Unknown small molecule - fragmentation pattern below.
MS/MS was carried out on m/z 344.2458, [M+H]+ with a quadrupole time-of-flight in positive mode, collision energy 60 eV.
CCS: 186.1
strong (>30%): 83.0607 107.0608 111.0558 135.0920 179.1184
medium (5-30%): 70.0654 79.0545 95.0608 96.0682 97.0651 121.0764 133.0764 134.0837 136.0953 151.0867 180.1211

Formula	C19H29N5O
Smiles	Cn1cc(C2CCN(CC3CCCOC3c3nccn3C)CC2)cn1
